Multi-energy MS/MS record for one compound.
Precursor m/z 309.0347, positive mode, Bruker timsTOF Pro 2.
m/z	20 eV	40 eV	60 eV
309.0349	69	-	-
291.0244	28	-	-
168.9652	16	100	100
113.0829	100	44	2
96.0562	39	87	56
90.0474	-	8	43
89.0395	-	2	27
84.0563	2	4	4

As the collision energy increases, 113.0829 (C4H9N4+) gives way to 168.9652 (C7H6Br+) as the dominant ion.
1. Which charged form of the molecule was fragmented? [M+H]+
2. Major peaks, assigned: 291.0244 C12H12BrN4+, 168.9652 C7H6Br+, 113.0829 C4H9N4+, 96.0562 C4H6N3+, 90.0474 C7H6+, 89.0395 C7H5+
3. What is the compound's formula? C12H13BrN4O
4. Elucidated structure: Cc1nc(CNC(=O)Cc2cccc(Br)c2)n[nH]1
